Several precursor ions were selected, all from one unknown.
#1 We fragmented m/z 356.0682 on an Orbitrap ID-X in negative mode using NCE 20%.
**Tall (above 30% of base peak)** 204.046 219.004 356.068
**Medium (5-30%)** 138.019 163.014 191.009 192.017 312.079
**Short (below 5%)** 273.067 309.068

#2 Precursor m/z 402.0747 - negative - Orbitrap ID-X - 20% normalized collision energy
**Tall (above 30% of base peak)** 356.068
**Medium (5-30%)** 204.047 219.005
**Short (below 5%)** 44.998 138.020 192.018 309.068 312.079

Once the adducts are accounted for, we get 357.0755 from 356.0682 as [M-H]-, 357.0765 from 402.0747 as [M+HCOO]-.
1. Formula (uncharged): C17H12FN3O5
2. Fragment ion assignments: from the [M-H]- precursor, 312.079 C16H11FN3O3-, 219.004 C9H3N2O5-, 192.017 C8H4N2O4-, 191.009 C8H3N2O4-, 163.014 C7H3N2O3-
3. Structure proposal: O=C(Cn1c(=O)oc2cc([N+](=O)[O-])ccc21)N1CCc2ccc(F)cc21
